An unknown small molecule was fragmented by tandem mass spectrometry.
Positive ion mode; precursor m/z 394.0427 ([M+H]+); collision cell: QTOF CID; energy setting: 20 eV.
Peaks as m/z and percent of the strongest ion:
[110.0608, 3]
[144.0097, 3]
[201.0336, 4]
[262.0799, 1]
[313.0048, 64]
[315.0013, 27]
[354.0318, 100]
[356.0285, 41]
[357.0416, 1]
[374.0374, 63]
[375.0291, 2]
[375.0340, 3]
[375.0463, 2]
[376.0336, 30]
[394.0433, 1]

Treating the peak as [M+H]+ leaves a neutral of 394.0427 - 1.0073 = 393.0354 Da.
Taking C14H14ClF2N3O4S from the 205 candidates at 10 ppm (-1.9 ppm error, RDBE 8).
Key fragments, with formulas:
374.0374 C14H14ClFN3O4S+, loss of hydrogen fluoride (FH)
354.0318 C14H13ClN3O4S+, loss of F2H2
313.0048 C12H10ClN2O4S+, loss of C2H5F2N
Annotation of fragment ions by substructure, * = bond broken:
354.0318 *C(*)Oc1ccc(NS(=O)(=O)c2cc(C(=O)NC)n(C)c2)cc1Cl
313.0048 *Oc1ccc(NS(=O)(=O)c2cc(C(*)=O)n(C)c2)cc1Cl
Our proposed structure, c1(NS(=O)(=O)c2cc(C(=O)NC)n(C)c2)ccc(OC(F)F)c(Cl)c1, matches the formula C14H14ClF2N3O4S.
